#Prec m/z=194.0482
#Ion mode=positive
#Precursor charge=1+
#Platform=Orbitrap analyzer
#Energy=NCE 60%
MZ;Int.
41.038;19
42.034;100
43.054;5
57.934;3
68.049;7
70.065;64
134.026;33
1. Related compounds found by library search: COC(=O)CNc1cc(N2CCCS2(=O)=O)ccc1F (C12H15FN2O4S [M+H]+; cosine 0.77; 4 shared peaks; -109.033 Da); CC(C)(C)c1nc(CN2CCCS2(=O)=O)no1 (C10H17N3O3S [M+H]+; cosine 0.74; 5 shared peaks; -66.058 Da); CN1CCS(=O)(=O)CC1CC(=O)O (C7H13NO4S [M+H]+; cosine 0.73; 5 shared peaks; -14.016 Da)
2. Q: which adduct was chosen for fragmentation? [M+H]+
3. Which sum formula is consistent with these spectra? C6H11NO4S
4. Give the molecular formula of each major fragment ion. 134.026 C4H8NO2S+; 70.065 C4H8N+; 68.049 C4H6N+; 42.034 C2H4N+; 41.038 C3H5+
5. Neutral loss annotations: C2H4O2 (acetic acid) to 134.026
6. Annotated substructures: carboxylic acid; sulfonamide
7. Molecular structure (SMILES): C(CC(=O)O)N1CCCS1(=O)=O
